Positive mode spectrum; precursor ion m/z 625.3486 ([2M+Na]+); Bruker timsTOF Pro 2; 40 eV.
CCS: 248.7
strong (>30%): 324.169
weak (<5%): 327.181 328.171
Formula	C17H23N3O2
